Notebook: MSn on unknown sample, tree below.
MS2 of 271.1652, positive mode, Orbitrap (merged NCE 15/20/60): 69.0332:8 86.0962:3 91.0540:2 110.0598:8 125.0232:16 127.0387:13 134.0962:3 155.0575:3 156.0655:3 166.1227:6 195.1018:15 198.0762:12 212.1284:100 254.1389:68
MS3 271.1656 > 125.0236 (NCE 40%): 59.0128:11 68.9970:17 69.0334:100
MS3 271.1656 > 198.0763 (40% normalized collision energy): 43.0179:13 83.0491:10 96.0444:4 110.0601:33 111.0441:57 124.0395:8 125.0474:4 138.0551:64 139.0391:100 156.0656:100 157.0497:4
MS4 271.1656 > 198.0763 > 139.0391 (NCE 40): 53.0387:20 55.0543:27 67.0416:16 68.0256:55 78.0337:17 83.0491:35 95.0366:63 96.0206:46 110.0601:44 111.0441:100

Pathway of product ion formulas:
C13H23N2O4+ -(C7H18N2O)-> C6H5O3+
C13H23N2O4+ -(C4H11N)-> C9H12NO4+ -(C2H5NO)-> C7H7O3+
{"adduct": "[M+NH4]+", "formula": "C13H19NO4", "class": "Pyrans / Pyranones and derivatives", "name": "Campyrone A", "smiles": "CCC(C)C(NC(C)=O)c1cc(OC)cc(=O)o1", "reported_from": "Aspergillus niger"}
